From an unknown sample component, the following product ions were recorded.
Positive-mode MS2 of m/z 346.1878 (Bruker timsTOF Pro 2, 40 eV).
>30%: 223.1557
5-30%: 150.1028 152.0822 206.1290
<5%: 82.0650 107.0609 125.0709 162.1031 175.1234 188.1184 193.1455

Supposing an [M+H]+ ion, M works out to 346.1878 - 1.0073 = 345.1805 Da.
Taking C17H23N5O3 from the 37 candidates at 10 ppm (+1.3 ppm error, RDBE 9).
Major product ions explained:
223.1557 C11H19N4O+, loss of C6H5NO2
206.1290 C11H16N3O+, loss of C6H8N2O2
152.0822 C7H10N3O+, loss of C10H14N2O2
150.1028 C8H12N3+, loss of C9H12N2O3
82.0650 C5H8N+, loss of C12H16N4O3
Observed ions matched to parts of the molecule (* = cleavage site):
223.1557 *NC1CCN(c2cc(C)nc(CO)n2)CC1
206.1290 *C1CCN(c2cc(C)nc(CO)n2)CC1
82.0650 *C1CCN(*)CC1
Identified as CCc1oncc1C(=O)NC1CCN(c2cc(C)nc(CO)n2)CC1 (molecular formula C17H23N5O3).
